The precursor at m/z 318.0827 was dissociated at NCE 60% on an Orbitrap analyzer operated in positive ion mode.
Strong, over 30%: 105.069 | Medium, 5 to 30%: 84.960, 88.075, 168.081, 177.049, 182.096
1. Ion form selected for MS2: [M+H]+
2. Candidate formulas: C10H15ClF3N3O3 (+0.1 ppm), C13H19NO4S2 (-0.4 ppm), C11H19ClF2NO3P (-1.5 ppm), C12H17FN3O2PS (-2.8 ppm); 26 CHNOPSFCl formulas within 5 ppm
3. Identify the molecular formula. C13H19NO4S2
4. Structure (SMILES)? Cc1cccc(CS(=O)(=O)N2CCC(S(C)(=O)=O)C2)c1
